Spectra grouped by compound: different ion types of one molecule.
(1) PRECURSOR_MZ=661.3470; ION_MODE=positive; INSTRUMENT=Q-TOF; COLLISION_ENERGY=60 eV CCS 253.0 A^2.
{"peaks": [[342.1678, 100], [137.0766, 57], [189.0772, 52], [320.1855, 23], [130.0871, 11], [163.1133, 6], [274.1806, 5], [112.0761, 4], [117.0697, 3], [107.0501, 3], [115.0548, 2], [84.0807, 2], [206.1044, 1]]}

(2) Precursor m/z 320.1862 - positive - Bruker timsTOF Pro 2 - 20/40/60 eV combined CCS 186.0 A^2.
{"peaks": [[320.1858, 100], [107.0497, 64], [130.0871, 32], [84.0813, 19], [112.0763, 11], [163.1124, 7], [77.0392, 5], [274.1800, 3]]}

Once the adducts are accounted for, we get 319.1789 from 661.3470 as [2M+Na]+, 319.1789 from 320.1862 as [M+H]+.
What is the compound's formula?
C18H25NO4
Annotate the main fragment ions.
from the [2M+Na]+ precursor, 342.1678 C18H25NNaO4+, 274.1806 C17H24NO2+, 163.1133 C11H15O+, 130.0871 C6H12NO2+, 112.0761 C6H10NO+
Which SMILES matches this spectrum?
CC(C)COc1ccc(CC(=O)N2CCC(C)(C(=O)O)C2)cc1
